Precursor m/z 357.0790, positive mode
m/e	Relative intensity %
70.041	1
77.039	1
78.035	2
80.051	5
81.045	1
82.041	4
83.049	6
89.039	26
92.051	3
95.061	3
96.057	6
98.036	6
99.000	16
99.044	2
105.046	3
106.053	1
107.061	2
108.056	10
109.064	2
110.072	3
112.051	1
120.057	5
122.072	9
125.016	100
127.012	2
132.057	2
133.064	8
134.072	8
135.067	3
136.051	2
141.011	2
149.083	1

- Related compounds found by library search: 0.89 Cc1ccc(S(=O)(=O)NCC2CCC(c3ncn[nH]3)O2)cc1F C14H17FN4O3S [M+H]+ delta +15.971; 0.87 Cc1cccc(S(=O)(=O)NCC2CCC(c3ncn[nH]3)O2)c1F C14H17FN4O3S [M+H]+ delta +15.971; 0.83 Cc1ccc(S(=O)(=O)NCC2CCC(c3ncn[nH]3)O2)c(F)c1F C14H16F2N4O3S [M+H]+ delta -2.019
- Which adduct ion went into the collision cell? [M+H]+
- Formulas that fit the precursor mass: C13H14F5N2O2P (+1.2 ppm), C14H17ClN4O3S (+2.1 ppm), C12H16N6O3S2 (-2.3 ppm), C17H13FN4O2S (-7.3 ppm); 144 CHNOPSFCl formulas within 10 ppm
- From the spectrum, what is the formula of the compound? C14H17ClN4O3S
- Any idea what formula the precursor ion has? C14H18ClN4O3S+
- Annotate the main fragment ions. 125.016 C7H6Cl+; 122.072 C6H8N3+; 108.056 C5H6N3+; 98.036 C3H4N3O+; 96.057 C4H6N3+; 89.039 C7H5+; 83.049 C5H7O+; 80.051 C5H6N+
- What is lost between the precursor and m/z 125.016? C7H12N4O3S
- Compound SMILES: Cc1cccc(Cl)c1S(=O)(=O)NCC1CCC(c2ncn[nH]2)O1
- Which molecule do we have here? 2-chloro-6-methyl-N-{[(2R,5S)-5-(1H-1,2,4-triazol-5-yl)oxolan-2-yl]methyl}benzene-1-sulfonamide
- Which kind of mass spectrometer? Bruker timsTOF Pro 2
- Which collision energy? 60 eV
- CCS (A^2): 176.3
